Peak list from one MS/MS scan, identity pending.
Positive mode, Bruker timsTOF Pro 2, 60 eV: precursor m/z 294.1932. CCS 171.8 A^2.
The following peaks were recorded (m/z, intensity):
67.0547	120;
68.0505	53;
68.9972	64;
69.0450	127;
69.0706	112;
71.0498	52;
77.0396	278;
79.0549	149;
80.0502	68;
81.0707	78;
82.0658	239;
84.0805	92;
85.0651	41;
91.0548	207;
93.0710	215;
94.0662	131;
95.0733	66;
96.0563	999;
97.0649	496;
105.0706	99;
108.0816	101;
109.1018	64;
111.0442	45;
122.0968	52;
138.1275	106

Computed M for [M+H]+: 294.1932 - 1.0073 = 293.1859
Within 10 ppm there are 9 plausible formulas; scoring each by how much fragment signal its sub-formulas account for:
C11H24FN5O3 -1.3 ppm, 41%
C14H23N5O2 +2.6 ppm, 100%
C9H21F2N9 -9.8 ppm, 82%
Evidence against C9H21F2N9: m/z 71.0498 is matched only by C4H7O+ from C14H23N5O2.
Looks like C14H23N5O2 is the answer: fragments fit, +2.6 ppm, RDBE 6.
Interpreting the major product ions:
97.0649 C6H9O+, loss of C8H15N5O
96.0563 C4H6N3+, loss of C10H18N2O2
94.0662 C6H8N+, loss of C8H16N4O2
93.0710 C7H9+, loss of C7H15N5O2
91.0548 C7H7+, loss of C7H17N5O2
82.0658 C5H8N+, loss of C9H16N4O2
79.0549 C6H7+, loss of C8H17N5O2
77.0396 C6H5+, loss of C8H19N5O2
69.0450 C3H5N2+, loss of C11H19N3O2
Which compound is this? 3,3-dimethyl-N-[(2-methyl-2H-1,2,3-triazol-4-yl)methyl]-2-(oxolan-2-yl)azetidine-1-carboxamide, C14H23N5O2, SMILES Cn1ncc(CNC(=O)N2CC(C)(C)C2C2CCCO2)n1.
